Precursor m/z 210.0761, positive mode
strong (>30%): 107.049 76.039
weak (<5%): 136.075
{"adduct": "[M+H]+", "formula": "C10H11NO4", "diagnostic_ions": "107.049 = hydroxybenzyl", "groups": "carboxylic acid; amide; phenol; benzene ring", "smiles": "O=C(O)CNC(=O)Cc1ccc(O)cc1", "name": "4-Hydroxyphenylacetylglycine", "instrument": "Orbitrap ID-X", "collision_energy": "NCE 20"}
